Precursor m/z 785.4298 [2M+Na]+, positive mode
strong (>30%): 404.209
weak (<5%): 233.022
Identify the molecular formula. C18H31N5O2S
Fragment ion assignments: 404.209 C18H31N5NaO2S+
Instrument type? Bruker timsTOF Pro 2
Collision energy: 20 eV
Collision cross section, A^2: 277.4
